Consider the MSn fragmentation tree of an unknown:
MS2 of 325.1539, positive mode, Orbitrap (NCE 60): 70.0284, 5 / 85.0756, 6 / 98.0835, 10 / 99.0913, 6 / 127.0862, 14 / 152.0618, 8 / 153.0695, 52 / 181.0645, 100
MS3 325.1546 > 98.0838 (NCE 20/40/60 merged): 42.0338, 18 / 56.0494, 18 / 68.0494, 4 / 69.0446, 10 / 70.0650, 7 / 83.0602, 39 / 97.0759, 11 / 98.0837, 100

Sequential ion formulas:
C19H21N2O3+ -(C14H11O3)-> C5H10N2+
- Give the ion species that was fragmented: [M+H]+
- Neutral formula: C19H20N2O3
- Annotation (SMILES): CN1CCN(C(=O)c2ccccc2-c2ccccc2C(=O)O)CC1
